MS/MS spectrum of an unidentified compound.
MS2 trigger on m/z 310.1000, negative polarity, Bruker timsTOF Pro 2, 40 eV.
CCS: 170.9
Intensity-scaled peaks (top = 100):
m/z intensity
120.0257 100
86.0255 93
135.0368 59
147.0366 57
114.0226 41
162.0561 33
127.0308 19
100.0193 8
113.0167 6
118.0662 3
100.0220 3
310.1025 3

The [M-H]- assignment implies a neutral mass of 310.1000 + 1.0073 = 311.1073 Da.
Neutral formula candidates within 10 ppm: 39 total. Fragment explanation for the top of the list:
C17H14FN3O2 +0.9 ppm, 98%
C14H15F2N3O3 -2.8 ppm, 100%
C12H17N5O3S +6.6 ppm, 98%
Coverage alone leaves C17H14FN3O2 and C14H15F2N3O3 tied. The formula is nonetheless C17H14FN3O2 (+0.9 ppm, RDBE 12).
Fragments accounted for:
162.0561 C9H8NO2-, loss of C8H5FN2
147.0366 C8H4FN2-, loss of C9H9NO2
135.0368 C7H4FN2-, loss of C10H9NO2
120.0257 C7H3FN-, loss of C10H10N2O2
114.0226 C7H2N2-, loss of C10H11FNO2
100.0193 C7H2N-, loss of C10H11FN2O2
86.0255 C3H4NO2-, loss of C14H9FN2
Q: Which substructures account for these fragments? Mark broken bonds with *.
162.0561 *c1cccc(N2CCOC2=O)c1
147.0366 *CNc1cccc(F)c1C#N
135.0368 *Nc1cccc(F)c1C#N
120.0257 *c1cccc(F)c1C#N
In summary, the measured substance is N#Cc1c(F)cccc1NCc1cccc(N2CCOC2=O)c1, of composition C17H14FN3O2.
